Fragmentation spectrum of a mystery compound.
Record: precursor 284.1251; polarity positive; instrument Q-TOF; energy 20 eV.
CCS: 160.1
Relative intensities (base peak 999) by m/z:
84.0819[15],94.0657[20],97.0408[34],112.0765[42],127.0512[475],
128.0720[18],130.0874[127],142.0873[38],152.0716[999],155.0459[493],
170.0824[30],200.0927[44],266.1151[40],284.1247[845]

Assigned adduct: [M+H]+. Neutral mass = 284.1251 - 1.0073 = 283.1178 Da.
Of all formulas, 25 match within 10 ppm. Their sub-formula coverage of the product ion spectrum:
C12H17N3O5 +3.5 ppm, 99%
C10H14FN7O2 -5.2 ppm, 73%
C11H18N5O2P -7.0 ppm, 73%
C7H15F2N7O3 -9.3 ppm, 74%
Most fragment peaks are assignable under C12H17N3O5, so it is kept (+3.5 ppm, RDBE 6).
Consistent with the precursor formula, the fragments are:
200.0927 C9H14NO4+, loss of C3H4N2O
155.0459 C6H7N2O3+, loss of C6H11NO2
152.0716 C8H10NO2+, loss of C4H8N2O3
130.0874 C6H12NO2+, loss of C6H6N2O3
127.0512 C5H7N2O2+, loss of C7H11NO3
Match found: C12H17N3O5 / Cc1noc(COCC(=O)N2CCCC(C(=O)O)C2)n1
